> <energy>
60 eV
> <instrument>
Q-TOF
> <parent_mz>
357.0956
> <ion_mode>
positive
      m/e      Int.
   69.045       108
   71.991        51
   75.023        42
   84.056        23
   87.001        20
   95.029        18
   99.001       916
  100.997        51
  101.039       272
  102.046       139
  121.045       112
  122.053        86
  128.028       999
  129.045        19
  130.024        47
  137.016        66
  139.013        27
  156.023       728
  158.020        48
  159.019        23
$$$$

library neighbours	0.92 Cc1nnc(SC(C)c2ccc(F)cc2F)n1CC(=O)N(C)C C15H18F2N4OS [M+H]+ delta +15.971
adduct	[M+H]+
candidate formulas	C9H17ClF4N4O4 (+2.5 ppm), C15H18ClFN4OS (+2.6 ppm), C8H20F3N4O4PS (-3.3 ppm), C11H16F3N4O4P (+6.2 ppm); 117 CHNOPSFCl formulas within 10 ppm
formula	C15H18ClFN4OS
precursor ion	C15H19ClFN4OS+
fragments	156.023 C5H6N3OS+, 137.016 C8H6Cl+, 128.028 C4H6N3S+, 122.053 C8H7F+, 121.045 C8H6F+, 101.039 C8H5+, 99.001 C3H3N2S+, 75.023 C6H3+
smiles	Cc1nnc(SC(C)c2ccc(F)c(Cl)c2)n1CC(=O)N(C)C
